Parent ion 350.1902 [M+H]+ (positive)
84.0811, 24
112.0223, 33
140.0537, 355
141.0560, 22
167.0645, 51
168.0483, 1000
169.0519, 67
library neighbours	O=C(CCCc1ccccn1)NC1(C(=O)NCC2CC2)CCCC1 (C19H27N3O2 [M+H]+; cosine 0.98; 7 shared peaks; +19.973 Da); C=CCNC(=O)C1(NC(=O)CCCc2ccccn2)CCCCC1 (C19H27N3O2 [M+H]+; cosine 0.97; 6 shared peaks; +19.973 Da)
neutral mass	349.1824
candidate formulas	C18H27N3O2S (+1.5 ppm), C17H29ClFNO3 (+2.6 ppm), C10H23F4N7O2 (-5.8 ppm), C9H26F2N7O3P (+7.6 ppm); 38 CHNOPSFCl formulas within 10 ppm
formula	C18H27N3O2S
fragments	168.0483 C8H10NOS+; 167.0645 C8H11N2S+; 140.0537 C7H10NS+; 112.0223 C5H6NS+
smiles	C1CCC(NC(=O)CCCc2csc(C)n2)(C(=O)NCC2CC2)C1
instrument	Bruker timsTOF Pro 2
collision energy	40 eV
ccs	185.2
